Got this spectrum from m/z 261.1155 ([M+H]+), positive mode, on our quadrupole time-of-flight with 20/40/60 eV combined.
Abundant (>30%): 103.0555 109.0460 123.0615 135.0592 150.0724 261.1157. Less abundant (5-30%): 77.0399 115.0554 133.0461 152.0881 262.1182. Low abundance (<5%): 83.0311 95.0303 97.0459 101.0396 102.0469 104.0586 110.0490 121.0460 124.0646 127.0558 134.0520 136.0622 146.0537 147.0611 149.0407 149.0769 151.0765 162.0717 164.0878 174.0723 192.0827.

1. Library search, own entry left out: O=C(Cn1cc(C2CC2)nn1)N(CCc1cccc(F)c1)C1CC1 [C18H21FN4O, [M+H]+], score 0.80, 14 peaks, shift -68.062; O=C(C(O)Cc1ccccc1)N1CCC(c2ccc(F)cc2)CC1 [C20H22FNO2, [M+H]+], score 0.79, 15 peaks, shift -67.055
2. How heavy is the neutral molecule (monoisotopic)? 260.1073
3. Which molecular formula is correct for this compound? C13H13FN4O
4. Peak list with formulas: 152.0881 C9H11FN+, 150.0724 C9H9FN+, 133.0461 C9H6F+, 123.0615 C8H8F+, 109.0460 C7H6F+
5. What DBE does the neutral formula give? 9
6. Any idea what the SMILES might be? O=C(Cn1ccnn1)NC1CC1c1ccc(F)cc1
